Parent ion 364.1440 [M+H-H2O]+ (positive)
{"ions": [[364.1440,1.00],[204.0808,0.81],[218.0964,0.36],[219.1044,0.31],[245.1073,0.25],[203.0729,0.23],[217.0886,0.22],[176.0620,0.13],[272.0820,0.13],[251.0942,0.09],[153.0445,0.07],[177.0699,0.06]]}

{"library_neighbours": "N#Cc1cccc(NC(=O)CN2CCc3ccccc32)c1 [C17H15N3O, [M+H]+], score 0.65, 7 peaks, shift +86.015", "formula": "C24H19N3O2", "precursor_ion": "C24H18N3O+", "smiles": "Cc1ccc(-c2cc(C(=O)Nc3ccccc3C(N)=O)c3ccccc3n2)cc1", "instrument": "Orbitrap ID-X, MSn scans merged into one pseudo-MS2", "collision_energy": "NCE 20/40/60/75 merged"}
